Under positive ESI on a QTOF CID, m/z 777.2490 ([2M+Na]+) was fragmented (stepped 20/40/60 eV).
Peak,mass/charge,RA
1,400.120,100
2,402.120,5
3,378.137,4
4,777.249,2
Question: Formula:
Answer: C19H23NO5S
Question: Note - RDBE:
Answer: 9
